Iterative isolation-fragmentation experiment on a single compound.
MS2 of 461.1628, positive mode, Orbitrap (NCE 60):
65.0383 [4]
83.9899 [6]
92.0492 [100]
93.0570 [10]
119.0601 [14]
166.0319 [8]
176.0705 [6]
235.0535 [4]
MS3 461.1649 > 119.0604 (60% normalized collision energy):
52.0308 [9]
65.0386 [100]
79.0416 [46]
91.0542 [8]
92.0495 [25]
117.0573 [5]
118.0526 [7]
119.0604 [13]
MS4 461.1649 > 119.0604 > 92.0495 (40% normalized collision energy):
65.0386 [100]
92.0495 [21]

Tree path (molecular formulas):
C25H25N4O3S+ -(C18H18N2O3S)-> C7H7N2+ -(CHN)-> C6H6N+
Adduct: [M+H]+
Formula: C25H24N4O3S
Smiles: COc1ccc(N2C(=O)C(CC(=O)Nc3cccc(C)c3)N(Cc3ccncc3)C2=S)cc1
Name: 2-[1-(4-methoxyphenyl)-5-oxo-3-(4-pyridinylmethyl)-2-thioxo-4-imidazolidinyl]-N-(3-methylphenyl)acetamide
